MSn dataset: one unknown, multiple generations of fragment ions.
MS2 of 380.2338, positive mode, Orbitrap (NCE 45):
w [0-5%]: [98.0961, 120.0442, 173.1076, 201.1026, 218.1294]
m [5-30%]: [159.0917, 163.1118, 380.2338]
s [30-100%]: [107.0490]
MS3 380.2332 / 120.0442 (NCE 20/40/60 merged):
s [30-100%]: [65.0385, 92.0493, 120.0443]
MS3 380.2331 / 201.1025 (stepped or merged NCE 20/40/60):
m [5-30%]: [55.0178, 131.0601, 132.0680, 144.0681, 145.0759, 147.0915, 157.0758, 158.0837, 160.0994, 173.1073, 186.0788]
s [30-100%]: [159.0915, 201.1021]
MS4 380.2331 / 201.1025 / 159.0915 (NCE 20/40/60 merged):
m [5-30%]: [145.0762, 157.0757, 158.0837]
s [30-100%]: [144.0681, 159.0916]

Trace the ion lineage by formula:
C23H30N3O2+, minus C16H24N2O gives C7H6NO+
C23H30N3O2+, minus C11H17NO gives C12H13N2O+, minus C2H2O gives C10H11N2+
Q: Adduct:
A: [M+H]+
Q: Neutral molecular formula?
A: C23H29N3O2
Q: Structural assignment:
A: N(Cc1ccc(OCCCC)cc1)C(=O)CCc1ccc2nc(CC)[nH]c2c1
Q: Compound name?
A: N-[(4-BUTOXYPHENYL)METHYL]-3-(2-ETHYL-1H-1,3-BENZODIAZOL-5-YL)PROPANAMIDE
